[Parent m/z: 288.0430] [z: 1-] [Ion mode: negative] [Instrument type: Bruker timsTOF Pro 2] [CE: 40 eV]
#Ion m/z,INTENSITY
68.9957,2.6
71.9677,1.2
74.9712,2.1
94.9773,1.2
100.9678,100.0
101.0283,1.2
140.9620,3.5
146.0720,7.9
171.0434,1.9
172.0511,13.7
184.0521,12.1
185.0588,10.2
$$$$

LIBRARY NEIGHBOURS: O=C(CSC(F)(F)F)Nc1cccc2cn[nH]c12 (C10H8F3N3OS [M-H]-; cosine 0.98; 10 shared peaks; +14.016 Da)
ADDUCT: [M-H]-
FORMULA: C11H10F3N3OS
FRAGMENTS: 172.0511 C9H6N3O-, 146.0720 C8H8N3-, 100.9678 CF3S-
GROUPS: amide; thioether; benzene ring; pyrazole; trifluoromethyl
SMILES: Cc1ccc(NC(=O)CSC(F)(F)F)c2[nH]ncc12
